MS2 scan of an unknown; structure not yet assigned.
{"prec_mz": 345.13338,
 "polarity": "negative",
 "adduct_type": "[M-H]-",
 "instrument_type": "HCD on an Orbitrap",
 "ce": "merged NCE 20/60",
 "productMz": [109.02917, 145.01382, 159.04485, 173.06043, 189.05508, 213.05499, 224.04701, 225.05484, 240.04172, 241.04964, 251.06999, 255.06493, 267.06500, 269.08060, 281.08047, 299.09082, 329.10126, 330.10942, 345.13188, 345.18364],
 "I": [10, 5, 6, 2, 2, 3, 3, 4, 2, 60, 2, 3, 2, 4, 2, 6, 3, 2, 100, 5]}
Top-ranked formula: C19H22O6
Class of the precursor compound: 9,9p-dihydroxyaryltetralin lignans
Resolved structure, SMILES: COc1cc2c(cc1O)C(c1ccc(O)c(O)c1)C(CO)C(CO)C2
Compound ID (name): Isotaxiresinol
